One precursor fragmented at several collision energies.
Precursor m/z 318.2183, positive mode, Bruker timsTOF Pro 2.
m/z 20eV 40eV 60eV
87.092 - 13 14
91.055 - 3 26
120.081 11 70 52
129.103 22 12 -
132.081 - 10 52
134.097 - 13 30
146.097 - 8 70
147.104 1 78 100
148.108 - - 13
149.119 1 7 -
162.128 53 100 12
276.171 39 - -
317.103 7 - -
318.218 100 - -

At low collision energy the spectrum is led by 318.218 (C18H28N3O2+); at high energy, 147.104 (C10H13N+) takes over.
What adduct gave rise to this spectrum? [M+H]+. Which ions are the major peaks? 276.171 C15H22N3O2+; 162.128 C11H16N+; 147.104 C10H13N+; 146.097 C10H12N+; 134.097 C9H12N+; 132.081 C9H10N+; 129.103 C6H13N2O+; 120.081 C8H10N+. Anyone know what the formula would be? C18H27N3O2. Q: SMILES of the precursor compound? CC(=O)N1CCN(C(=O)CNc2c(C)cccc2C(C)C)CC1.
